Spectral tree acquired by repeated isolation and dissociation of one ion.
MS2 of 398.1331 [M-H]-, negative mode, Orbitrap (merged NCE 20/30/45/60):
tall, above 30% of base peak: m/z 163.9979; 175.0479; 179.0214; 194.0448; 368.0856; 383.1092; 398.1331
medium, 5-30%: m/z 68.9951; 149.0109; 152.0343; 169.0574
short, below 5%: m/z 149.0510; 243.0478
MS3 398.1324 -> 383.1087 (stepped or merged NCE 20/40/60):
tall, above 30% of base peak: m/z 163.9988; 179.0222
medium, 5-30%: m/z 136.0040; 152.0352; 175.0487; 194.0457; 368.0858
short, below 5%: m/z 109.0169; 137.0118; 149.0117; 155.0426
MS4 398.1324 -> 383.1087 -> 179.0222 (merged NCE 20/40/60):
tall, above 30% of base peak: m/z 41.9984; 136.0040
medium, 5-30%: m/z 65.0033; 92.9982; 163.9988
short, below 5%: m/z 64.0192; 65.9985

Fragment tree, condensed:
C18H19F3N3O4- -(CH3)-> C17H16F3N3O4-
Based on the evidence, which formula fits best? C18H20F3N3O4
Proposed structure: COc1cc(NC(=O)Cn2nc(C(F)(F)F)c3c2CCC3)cc(OC)c1OC
